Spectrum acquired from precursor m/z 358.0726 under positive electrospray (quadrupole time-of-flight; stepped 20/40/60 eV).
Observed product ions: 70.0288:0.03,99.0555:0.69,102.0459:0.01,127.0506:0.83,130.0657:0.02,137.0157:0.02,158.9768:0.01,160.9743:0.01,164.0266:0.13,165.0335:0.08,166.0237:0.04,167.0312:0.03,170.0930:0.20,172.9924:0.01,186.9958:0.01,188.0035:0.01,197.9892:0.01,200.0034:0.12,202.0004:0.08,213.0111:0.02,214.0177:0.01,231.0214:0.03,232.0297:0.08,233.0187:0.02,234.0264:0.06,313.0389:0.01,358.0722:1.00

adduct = [M+H]+
neutral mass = 357.0647
precursor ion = C15H18Cl2N3O3+
formula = C15H17Cl2N3O3
rdbe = 8
groups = imide; tertiary amine; urea; benzene ring; morpholine; aryl chloride
smiles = O=C1CNC(=O)N1CCN1CCOC(c2ccc(Cl)c(Cl)c2)C1
